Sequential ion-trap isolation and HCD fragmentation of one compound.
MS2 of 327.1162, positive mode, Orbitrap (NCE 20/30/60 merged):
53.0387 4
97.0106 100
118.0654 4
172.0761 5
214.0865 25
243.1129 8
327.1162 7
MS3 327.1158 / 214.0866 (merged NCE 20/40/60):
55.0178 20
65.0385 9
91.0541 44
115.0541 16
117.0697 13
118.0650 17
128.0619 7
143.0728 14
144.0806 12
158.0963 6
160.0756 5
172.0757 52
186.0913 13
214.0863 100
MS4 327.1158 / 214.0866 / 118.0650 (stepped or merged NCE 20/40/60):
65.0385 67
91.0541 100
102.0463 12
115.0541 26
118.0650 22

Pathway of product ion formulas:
C18H19N2O2S+, minus C5H7NS gives C13H12NO2+, minus C5H4O2 gives C8H8N+
Adduct	[M+H]+
Formula	C18H18N2O2S
Smiles	C(=O)(CCc1conc1-c1ccc(C)cc1)NCc1cccs1
Name	3-[3-(4-METHYLPHENYL)-1,2-OXAZOL-4-YL]-N-[(THIOPHEN-2-YL)METHYL]PROPANAMIDE
